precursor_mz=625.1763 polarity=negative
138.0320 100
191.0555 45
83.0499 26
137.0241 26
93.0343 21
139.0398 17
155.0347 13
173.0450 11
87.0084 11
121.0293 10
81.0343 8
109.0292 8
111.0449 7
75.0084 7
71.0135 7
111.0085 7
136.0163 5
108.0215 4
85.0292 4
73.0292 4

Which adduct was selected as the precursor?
[M+HCOO]-
Provide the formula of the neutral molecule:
C27H32O14
Main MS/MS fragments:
191.0555 C7H11O6-; 138.0320 C7H6O3-; 83.0499 C5H7O-
Deduced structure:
O=C(OCC1OC(Oc2ccc(O)cc2COC(=O)C2(O)C(O)CCC(O)C2O)C(O)C(O)C1O)c1ccccc1
Instrument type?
Orbitrap ID-X
CE:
60% (normalized)
